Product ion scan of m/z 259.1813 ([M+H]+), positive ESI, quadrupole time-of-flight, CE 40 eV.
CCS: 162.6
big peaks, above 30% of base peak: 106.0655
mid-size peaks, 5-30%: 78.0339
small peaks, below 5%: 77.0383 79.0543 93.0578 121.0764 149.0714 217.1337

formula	C16H22N2O
fragments	121.0764 C7H9N2+, 106.0655 C7H8N+, 93.0578 C6H7N+, 78.0339 C5H4N+
rdbe	7
smiles	C=CCC1(C(=O)NCCc2cccnc2)CCCC1
